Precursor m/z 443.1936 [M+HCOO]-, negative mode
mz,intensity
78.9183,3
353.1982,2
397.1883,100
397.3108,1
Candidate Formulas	C21H26N4O4 (0.0 ppm), C22H27FN4S (+3.4 ppm), C12H25F3N10S (+4.4 ppm); 43 CHNOPSFCl formulas within 5 ppm
Formula	C21H26N4O4
Precursor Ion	C22H27N4O6-
Fragments	397.1883 C21H25N4O4-
Smiles	Cn1cc(C2C(CNC(=O)c3cccc(C(=O)O)c3)CC(=O)N2C(C)(C)C)cn1
Instrument	Orbitrap ID-X
Collision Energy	20% (normalized)
